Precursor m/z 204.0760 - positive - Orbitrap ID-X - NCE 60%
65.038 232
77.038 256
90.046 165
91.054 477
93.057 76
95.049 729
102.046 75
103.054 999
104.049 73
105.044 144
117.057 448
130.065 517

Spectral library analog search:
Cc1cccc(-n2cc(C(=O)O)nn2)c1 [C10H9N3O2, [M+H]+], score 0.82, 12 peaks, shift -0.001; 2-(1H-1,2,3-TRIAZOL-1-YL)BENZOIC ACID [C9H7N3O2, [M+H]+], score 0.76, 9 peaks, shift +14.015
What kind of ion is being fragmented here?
[M+H]+
Molecular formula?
C10H9N3O2
What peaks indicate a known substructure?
77.038 = phenyl
Enter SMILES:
c1(-n2cc(C(=O)O)nn2)ccc(C)cc1
